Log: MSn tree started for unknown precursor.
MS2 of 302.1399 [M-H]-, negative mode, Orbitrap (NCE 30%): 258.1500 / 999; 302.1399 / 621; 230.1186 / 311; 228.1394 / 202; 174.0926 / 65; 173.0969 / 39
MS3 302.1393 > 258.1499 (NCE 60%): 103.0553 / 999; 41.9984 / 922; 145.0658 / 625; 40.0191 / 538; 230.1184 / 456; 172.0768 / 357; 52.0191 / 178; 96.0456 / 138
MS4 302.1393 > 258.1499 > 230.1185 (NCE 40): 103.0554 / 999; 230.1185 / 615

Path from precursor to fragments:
C17H20NO4- -(CO2)-> C16H20NO2- -(C2H4)-> C14H16NO2-
Identify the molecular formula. C17H21NO4. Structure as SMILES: c1cc(C(=O)NC2(C(=O)O)CCOCC2)ccc1C1CCC1.
